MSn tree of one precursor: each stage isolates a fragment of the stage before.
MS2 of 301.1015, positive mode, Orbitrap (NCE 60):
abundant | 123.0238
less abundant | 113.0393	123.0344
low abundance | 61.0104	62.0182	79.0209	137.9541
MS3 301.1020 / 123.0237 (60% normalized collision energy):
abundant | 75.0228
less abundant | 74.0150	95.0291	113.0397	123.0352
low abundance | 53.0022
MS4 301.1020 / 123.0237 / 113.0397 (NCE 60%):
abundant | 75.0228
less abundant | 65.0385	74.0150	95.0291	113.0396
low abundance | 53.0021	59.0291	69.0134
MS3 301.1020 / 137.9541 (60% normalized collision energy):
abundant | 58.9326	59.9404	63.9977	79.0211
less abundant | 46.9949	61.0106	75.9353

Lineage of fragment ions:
C13H18FN2O3S+, minus C6H14N2O2S gives C7H4FO+
Ion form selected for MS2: [M+H]+. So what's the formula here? C13H17FN2O3S. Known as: N-[1-(4-FLUOROBENZOYL)PYRROLIDIN-3-YL]ETHANE-1-SULFONAMIDE. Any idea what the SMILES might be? c1cc(C(=O)N2CCC(NS(=O)(=O)CC)C2)ccc1F.
